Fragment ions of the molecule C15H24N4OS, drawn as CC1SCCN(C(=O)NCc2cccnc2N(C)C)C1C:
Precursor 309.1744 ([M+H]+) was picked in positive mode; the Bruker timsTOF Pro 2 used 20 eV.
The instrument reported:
123.092 : 37 C7H11N2+; 132.085 : 2 C6H14NS+;
135.092 : 31 C8H11N2+; 158.064 : 8 C7H12NOS+;
178.098 : 100 C9H12N3O+; 309.175 : 25 C15H25N4OS+
